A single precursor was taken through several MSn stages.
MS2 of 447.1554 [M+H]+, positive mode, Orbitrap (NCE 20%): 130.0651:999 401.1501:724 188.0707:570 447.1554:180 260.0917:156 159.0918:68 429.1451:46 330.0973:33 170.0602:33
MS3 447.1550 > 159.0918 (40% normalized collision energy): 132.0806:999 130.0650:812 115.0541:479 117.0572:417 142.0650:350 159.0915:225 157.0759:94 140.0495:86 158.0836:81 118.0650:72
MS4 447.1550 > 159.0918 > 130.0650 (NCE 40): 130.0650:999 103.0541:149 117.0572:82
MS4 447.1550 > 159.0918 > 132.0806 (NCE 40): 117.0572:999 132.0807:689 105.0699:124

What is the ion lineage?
C25H23N2O6+ -(C15H12O6)-> C10H11N2+ -(CH3N)-> C9H8N+
C25H23N2O6+ -(C15H12O6)-> C10H11N2+ -(CHN)-> C9H10N+
1. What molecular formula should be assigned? C25H22N2O6
2. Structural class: Organic acids and derivatives > Carboxylic acids and derivatives > Amino acids, peptides, and analogues
3. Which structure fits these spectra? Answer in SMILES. C1Cc2c(c3ccc(OCC(=O)NC(Cc4c[nH]c5ccccc45)C(=O)O)cc3oc2=O)C1
